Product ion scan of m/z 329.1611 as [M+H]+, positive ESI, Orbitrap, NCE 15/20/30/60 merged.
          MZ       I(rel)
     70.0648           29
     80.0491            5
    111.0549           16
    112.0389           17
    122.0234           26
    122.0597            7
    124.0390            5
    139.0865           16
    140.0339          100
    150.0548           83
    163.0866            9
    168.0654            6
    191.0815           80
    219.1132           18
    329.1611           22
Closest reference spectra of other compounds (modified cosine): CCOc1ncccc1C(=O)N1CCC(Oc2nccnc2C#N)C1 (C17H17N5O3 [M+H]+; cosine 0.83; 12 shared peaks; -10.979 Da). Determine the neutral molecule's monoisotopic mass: 328.1535. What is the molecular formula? C17H20N4O3. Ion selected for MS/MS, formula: C17H21N4O3+. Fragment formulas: 191.0815 C10H11N2O2+, 150.0548 C8H8NO2+, 70.0648 C4H8N+. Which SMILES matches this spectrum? O(c1ccc(C)nn1)C1CCN(C(=O)c2cccnc2OCC)C1.
